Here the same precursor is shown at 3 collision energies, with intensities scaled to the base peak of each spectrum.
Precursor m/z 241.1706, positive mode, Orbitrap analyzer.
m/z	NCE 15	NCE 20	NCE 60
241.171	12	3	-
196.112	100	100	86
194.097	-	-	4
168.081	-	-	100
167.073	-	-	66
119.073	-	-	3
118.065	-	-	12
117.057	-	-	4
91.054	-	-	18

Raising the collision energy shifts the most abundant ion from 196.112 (C14H14N+) to 168.081 (C12H10N+).
Precursor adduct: [M+H]+
Exercise: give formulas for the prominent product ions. 196.112 C14H14N+, 168.081 C12H10N+, 167.073 C12H9N+, 118.065 C8H8N+, 91.054 C7H7+
Anyone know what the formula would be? C16H20N2
Annotated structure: CN(C)CCC(c1ccccc1)c1ccccn1
